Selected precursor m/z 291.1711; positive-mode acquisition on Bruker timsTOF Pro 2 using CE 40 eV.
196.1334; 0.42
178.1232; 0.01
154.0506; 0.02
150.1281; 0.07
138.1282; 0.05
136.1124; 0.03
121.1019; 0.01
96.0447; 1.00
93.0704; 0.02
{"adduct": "[M+H]+", "formula": "C16H22N2O3", "fragments": "196.1334 C11H18NO2+, 150.1281 C10H16N+, 138.1282 C9H16N+, 96.0447 C5H6NO+", "smiles": "Cc1cnc(COCC(=O)N2CC3C4CCC(C4)C3C2)o1"}
